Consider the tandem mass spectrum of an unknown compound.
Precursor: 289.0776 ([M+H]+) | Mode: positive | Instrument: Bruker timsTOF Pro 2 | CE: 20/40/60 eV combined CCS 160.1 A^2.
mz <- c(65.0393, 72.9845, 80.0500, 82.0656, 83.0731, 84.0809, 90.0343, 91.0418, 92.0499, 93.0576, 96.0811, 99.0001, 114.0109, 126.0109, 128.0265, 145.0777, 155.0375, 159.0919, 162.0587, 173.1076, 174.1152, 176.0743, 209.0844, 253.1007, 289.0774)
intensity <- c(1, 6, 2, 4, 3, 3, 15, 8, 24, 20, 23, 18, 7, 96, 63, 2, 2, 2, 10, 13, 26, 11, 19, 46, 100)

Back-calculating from [M+H]+, 289.0776 - 1.0073 yields a neutral mass of 288.0703 Da.
Only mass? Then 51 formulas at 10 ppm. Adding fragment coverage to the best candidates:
C10H11ClF2N6 +0.5 ppm, 89%
C12H17ClN2O2S +1.4 ppm, 100%
C11H17N2O3PS +2.0 ppm, 89%
C6H12F3N6O2P -2.9 ppm, 86%
m/z 174.1152 fits C12H17ClN2O2S (as C11H14N2+) and rules out C10H11ClF2N6.
The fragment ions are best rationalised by C12H17ClN2O2S (delta +1.4 ppm, RDBE 5).
Taking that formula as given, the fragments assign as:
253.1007 C12H17N2O2S+, loss of hydrogen chloride (ClH)
209.0844 C11H14ClN2+, loss of CH4O2S
174.1152 C11H14N2+, loss of CH4ClO2S
128.0265 C6H7ClN+, loss of C6H11NO2S
126.0109 C6H5ClN+, loss of C6H13NO2S
96.0811 C6H10N+, loss of C6H8ClNO2S
93.0576 C6H7N+, loss of C6H11ClNO2S
92.0499 C6H6N+, loss of C6H12ClNO2S
90.0343 C6H4N+, loss of C6H14ClNO2S
This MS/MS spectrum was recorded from CS(=O)(=O)C1CCCN(Cc2cnccc2Cl)C1, which has the formula C12H17ClN2O2S.
